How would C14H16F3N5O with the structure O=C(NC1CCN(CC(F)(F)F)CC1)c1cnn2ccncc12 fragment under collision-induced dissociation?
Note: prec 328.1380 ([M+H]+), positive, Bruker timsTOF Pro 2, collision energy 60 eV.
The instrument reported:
#Mass	height (%)	label
79.030	3.3
91.030	17.6
118.041	38.6
146.036	100.0	C7H4N3O+
